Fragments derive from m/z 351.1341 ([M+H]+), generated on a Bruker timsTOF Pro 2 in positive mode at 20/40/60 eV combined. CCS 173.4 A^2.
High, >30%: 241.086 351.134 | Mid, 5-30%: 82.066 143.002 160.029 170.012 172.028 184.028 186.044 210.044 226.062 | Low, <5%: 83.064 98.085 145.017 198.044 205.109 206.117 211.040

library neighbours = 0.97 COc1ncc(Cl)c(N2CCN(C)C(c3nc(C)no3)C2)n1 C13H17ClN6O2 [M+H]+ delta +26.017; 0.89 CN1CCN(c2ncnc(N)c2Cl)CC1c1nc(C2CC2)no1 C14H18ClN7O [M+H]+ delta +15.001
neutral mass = 350.1258
candidate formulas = C17H22ClF3O2 (+2.2 ppm), C15H19ClN6O2 (+2.9 ppm), C21H19FN2S (+4.4 ppm), C11H25Cl2FN4O3 (-5.6 ppm), C12H23ClN6O2S (-6.7 ppm); 89 CHNOPSFCl formulas within 10 ppm
formula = C15H19ClN6O2
precursor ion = C15H20ClN6O2+
smiles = COc1ncc(Cl)c(N2CCN(C)C(c3nc(C4CC4)no3)C2)n1
name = 5-chloro-4-[3-(3-cyclopropyl-1,2,4-oxadiazol-5-yl)-4-methylpiperazin-1-yl]-2-methoxypyrimidine
